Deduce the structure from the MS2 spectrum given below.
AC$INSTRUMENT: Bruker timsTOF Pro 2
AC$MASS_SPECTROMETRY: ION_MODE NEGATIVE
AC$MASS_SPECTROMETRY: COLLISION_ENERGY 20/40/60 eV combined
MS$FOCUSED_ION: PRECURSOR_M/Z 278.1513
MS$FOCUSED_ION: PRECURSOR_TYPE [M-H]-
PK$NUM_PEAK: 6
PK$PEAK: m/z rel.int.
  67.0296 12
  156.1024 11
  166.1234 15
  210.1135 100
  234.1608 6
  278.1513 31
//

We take [M-H]-, so the intact neutral weighs 278.1513 + 1.0073 = 279.1586 Da.
Mass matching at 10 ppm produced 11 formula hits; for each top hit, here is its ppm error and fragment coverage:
C14H21N3O3 +1.0 ppm, 100%
C9H22ClN7O +4.1 ppm, 96%
C8H22N7O2P +4.7 ppm, 100%
C12H18FN7 -7.9 ppm, 88%
Parsimony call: C14H21N3O3 (+1.0 ppm, RDBE 6) beats C8H22N7O2P, which covers the fragments equally but needs more heteroatom kinds.
Formulas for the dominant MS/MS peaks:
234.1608 C13H20N3O-, loss of carbon dioxide (CO2)
210.1135 C11H16NO3-, loss of C3H4N2
166.1234 C10H16NO-, loss of C4H4N2O2
156.1024 C8H14NO2-, loss of C6H6N2O
67.0296 C3H3N2-, loss of C11H17NO3
Assign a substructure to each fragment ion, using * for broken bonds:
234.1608 *CC1CCCN(C(=O)CCn2cccn2)CC1
210.1135 *CCC(=O)N1CCCC(CC(=O)O)CC1
166.1234 *CCC(=O)N1CCCC(C*)CC1
156.1024 *N1CCCC(CC(=O)O)CC1
These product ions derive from O=C(O)CC1CCCN(C(=O)CCn2cccn2)CC1, molecular formula C14H21N3O3.
